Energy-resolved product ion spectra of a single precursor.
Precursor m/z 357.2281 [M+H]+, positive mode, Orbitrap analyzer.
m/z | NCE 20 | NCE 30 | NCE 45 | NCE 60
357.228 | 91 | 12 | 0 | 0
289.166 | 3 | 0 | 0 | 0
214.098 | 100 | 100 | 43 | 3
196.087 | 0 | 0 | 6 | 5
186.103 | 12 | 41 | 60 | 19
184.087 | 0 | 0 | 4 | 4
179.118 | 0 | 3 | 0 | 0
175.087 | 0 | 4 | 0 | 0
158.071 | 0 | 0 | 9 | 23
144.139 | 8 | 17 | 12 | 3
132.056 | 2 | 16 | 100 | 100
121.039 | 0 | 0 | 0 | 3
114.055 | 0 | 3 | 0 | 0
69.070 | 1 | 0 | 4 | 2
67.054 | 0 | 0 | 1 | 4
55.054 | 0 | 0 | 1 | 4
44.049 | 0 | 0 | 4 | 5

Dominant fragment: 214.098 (C12H12N3O+) at low energy, 132.056 (C7H6N3+) at high energy.
formula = C20H28N4O2
smiles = CC(C)C1CN(C(=O)C2CCN(c3ccc(C#N)cn3)CC2)CCCO1
